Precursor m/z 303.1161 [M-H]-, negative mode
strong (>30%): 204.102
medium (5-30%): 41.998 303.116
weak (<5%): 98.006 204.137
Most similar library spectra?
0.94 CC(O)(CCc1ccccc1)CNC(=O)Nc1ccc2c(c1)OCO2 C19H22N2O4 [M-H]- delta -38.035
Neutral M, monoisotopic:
304.1245
Formula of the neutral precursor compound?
C16H20N2O2S
Formula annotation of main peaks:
98.006 C4H4NS-; 41.998 CNO-
Diagnostic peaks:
41.998 = cyanate
List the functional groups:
alcohol, urea, benzene ring, thiophene
Structure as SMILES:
CC(O)(CCc1ccccc1)CNC(=O)Nc1cccs1
Instrument:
Orbitrap ID-X
Collision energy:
NCE 15
